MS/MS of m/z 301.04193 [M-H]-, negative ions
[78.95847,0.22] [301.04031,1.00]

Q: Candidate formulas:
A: C12H15ClN2O3S (+0.1 ppm), C11H15N2O4PS (+0.6 ppm), C7H12F2N4O5S (-1.5 ppm), C7H10ClF3N6O2 (-4.6 ppm); 32 CHNOPSFCl formulas within 5 ppm
Q: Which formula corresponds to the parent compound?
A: C11H15N2O4PS
Q: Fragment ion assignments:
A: 78.95847 O3P-
Q: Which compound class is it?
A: Azoles / Thiazoles
Q: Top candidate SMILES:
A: CC(C)Cc1sc(N)nc1-c1ccc(P(=O)(O)O)o1
Q: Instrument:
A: Orbitrap ID-X
Q: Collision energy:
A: NCE 20
